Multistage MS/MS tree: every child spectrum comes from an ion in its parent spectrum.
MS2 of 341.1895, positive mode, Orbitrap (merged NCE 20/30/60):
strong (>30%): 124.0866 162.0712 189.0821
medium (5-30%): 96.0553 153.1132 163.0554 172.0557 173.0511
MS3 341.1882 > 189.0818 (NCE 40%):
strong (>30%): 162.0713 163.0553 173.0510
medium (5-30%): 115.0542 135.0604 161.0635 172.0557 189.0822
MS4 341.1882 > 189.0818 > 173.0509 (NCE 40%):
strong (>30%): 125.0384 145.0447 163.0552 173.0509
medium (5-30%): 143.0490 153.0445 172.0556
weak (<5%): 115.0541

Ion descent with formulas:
C18H22FN6+ -(C7H12N4)-> C11H10FN2+ -(CH4)-> C10H6FN2+
Precursor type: [M+H]+. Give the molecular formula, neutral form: C18H21FN6. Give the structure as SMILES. CCn1nc(C)c(CN2CCc3[nH]cnc3C2c2ccc(F)cc2)n1.
